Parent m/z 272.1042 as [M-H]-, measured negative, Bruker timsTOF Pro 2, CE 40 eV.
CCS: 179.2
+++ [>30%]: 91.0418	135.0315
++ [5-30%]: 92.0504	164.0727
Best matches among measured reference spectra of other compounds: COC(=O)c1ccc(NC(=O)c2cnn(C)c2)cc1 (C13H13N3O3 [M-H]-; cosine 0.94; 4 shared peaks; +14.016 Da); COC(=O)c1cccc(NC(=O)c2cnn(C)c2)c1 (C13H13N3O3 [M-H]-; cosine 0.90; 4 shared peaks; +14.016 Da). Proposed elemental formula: C14H15N3O3. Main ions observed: 164.0727 C9H10NO2-, 135.0315 C7H5NO2-, 92.0504 C6H6N-. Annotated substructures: ester, amide, benzene ring, pyrazole. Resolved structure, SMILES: CCOC(=O)c1ccc(NC(=O)c2cnn(C)c2)cc1.
